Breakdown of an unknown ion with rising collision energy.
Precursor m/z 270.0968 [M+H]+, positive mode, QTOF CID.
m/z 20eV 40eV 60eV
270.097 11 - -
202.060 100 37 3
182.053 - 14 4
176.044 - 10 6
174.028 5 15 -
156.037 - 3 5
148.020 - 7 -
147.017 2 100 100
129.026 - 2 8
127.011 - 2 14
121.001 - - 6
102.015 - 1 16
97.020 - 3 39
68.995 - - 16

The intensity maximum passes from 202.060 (C8H7F3N3+) at low energy to 147.017 (C5H2F3N2+) at high energy.
- Determine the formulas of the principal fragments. 202.060 C8H7F3N3+, 182.053 C8H6F2N3+, 176.044 C6H5F3N3+, 174.028 C6H3F3N3+, 147.017 C5H2F3N2+, 127.011 C5HF2N2+, 68.995 CF3+
- Proposed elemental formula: C11H10F3N5
- Best-matching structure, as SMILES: FC(F)(F)c1ccnc(N2CC(n3cccn3)C2)n1
- Compound: 2-[3-(1H-pyrazol-1-yl)azetidin-1-yl]-4-(trifluoromethyl)pyrimidine
